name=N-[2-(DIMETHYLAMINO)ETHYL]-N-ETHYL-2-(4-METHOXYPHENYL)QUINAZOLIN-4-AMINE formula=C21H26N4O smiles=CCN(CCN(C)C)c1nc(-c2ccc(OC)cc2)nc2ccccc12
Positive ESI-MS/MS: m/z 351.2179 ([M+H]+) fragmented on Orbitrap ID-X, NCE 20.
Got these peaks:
tall: 306.1601 [C19H20N3O+]; 351.2177 [C21H27N4O+]; 72.0804 [C4H10N+]
medium: 237.1020 [C15H13N2O+]
short: 115.1225 [C6H15N2+]
